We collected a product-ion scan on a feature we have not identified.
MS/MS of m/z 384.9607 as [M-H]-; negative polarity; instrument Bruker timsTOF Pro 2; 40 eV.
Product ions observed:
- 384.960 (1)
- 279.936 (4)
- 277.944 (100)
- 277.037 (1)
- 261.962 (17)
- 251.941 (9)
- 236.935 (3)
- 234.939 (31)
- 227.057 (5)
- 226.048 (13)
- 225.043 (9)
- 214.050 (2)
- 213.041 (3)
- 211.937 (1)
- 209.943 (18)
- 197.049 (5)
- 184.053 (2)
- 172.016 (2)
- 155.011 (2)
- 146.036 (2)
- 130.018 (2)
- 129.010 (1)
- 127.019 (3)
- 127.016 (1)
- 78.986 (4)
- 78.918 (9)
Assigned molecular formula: C12H11BrN4O4S
Compound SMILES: O=c1[nH]c2cc(Br)cc(-c3nc(CCS(C)(=O)=O)no3)c2[nH]1
